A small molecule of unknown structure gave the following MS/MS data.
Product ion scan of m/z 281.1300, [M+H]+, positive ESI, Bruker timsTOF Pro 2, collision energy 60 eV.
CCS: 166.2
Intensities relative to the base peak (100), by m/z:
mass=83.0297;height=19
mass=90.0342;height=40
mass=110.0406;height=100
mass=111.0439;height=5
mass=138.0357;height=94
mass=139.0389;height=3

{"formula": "C14H17FN2O3", "smiles": "CC(=O)Nc1ccc(C(=O)N2CCCC2CO)cc1F"}
